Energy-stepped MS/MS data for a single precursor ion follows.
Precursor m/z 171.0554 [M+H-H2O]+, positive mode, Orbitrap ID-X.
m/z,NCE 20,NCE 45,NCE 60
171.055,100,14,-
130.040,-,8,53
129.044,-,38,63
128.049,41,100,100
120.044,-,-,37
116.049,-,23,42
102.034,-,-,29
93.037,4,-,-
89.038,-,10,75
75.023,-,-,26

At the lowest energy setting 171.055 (C10H7N2O+) is the base peak; at the highest, 128.049 (C9H6N+) is.
Q: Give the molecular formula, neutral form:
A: C10H8N2O2
Q: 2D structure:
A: Nc1c(C(=O)O)cnc2ccccc12
